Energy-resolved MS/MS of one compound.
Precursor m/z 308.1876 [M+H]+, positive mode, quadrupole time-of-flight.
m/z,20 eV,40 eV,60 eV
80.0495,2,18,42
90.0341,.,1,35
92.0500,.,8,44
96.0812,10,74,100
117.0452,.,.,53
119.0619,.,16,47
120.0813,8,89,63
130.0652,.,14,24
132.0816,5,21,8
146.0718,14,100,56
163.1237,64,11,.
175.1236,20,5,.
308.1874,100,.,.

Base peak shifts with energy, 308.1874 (C18H22N5+) first, then 96.0812 (C6H10N+) at the top of the ramp.
Question: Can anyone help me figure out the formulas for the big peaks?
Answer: 175.1236 C11H15N2+; 163.1237 C10H15N2+; 146.0718 C8H8N3+; 132.0816 C9H10N+; 130.0652 C9H8N+; 120.0813 C8H10N+; 119.0619 C7H7N2+; 117.0452 C7H5N2+
Question: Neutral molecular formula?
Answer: C18H21N5
Question: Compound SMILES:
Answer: Cc1ccc(C#N)c(NCC2CCN(C)C2c2cccnc2)n1
Question: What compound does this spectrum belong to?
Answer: 6-methyl-2-({[(2R,3S)-1-methyl-2-(pyridin-3-yl)pyrrolidin-3-yl]methyl}amino)pyridine-3-carbonitrile
